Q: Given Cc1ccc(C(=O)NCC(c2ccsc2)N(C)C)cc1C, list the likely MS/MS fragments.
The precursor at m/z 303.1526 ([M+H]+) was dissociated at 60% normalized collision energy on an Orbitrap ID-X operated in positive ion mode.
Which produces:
133.0644, 100 = C9H9O+ / 105.0695, 16 = C8H9+ / 123.0800, 8 /
79.0538, 3
